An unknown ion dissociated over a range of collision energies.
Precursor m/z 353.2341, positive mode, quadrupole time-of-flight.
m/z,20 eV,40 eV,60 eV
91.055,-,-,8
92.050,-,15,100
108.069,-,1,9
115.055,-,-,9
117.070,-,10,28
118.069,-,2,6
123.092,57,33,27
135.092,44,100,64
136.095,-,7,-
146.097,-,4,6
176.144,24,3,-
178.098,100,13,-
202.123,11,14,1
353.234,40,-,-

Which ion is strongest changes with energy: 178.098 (C9H12N3O+) at the low end, 92.050 (C6H6N+) at the high end.
ADDUCT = [M+H]+
FRAGMENTS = 202.123 C13H16NO+; 178.098 C9H12N3O+; 176.144 C12H18N+; 135.092 C8H11N2+; 123.092 C7H11N2+; 117.070 C9H9+; 92.050 C6H6N+
FORMULA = C21H28N4O
SMILES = CN(C)c1ncccc1CNC(=O)N1CCc2ccccc2C(C)(C)C1
